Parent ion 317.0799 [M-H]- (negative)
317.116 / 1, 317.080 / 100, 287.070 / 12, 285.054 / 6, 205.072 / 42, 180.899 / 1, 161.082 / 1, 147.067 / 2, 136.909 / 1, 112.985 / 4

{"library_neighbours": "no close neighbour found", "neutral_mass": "318.0884", "formula": "C15H15ClN4O2", "fragments": "287.070 C14H12ClN4O-, 285.054 C14H10ClN4O-, 205.072 C9H9N4O2-", "smiles": "C(C)C1=C(C(=O)OC)C(c2ccccc2Cl)N2NC=NC2=N1", "instrument": "Orbitrap ID-X", "collision_energy": "20% (normalized)"}
